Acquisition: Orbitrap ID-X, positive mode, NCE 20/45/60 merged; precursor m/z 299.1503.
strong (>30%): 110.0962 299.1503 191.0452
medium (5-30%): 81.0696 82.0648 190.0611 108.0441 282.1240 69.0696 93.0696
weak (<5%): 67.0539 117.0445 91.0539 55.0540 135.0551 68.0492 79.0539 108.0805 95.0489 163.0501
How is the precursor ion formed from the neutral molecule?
[M+H]+
Neutral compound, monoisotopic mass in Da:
298.1430
Best-fit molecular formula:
C16H18N4O2
Structure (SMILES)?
N1CCC2(NC(=O)c3coc(-c4ccccn4)n3)CCCC12
